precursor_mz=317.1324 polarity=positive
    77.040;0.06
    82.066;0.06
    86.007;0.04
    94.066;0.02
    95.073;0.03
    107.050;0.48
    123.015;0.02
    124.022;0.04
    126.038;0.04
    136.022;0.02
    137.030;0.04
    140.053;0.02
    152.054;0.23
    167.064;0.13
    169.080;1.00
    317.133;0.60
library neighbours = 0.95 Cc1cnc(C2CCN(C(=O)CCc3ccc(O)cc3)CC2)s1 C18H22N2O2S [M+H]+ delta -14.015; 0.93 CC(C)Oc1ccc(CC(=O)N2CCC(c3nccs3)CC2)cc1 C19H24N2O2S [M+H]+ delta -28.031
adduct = [M+H]+
formula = C17H20N2O2S
diagnostic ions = 107.050 = hydroxybenzyl, 77.040 = phenyl
rdbe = 9
groups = amide; phenol; benzene ring; piperidine; thiazole
smiles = O=C(CCc1ccc(O)cc1)N1CCC(c2nccs2)CC1
instrument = Bruker timsTOF Pro 2
collision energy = 20/40/60 eV combined
ccs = 167.9
